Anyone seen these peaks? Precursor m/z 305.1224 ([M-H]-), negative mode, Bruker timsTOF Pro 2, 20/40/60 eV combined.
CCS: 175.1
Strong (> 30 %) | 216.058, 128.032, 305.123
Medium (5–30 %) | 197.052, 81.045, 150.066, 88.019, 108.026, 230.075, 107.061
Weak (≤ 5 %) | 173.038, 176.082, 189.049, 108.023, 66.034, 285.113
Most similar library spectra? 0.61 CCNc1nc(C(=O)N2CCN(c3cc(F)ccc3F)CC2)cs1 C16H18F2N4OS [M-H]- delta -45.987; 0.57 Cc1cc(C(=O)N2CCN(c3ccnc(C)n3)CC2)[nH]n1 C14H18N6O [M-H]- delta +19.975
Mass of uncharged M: 306.1292
Candidate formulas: C14H23FO4S (-1.4 ppm), C15H16F2N4O (+1.5 ppm), C8H13F3N10 (+6.5 ppm); 34 CHNOPSFCl formulas within 10 ppm
Anyone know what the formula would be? C15H16F2N4O
Q: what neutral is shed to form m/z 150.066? C8H7F2N
Which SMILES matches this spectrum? n1[nH]c(C(=O)N2CCN(c3cc(F)ccc3F)CC2)cc1C
Identified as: 1-(2,5-difluorophenyl)-4-(3-methyl-1H-pyrazole-5-carbonyl)piperazine
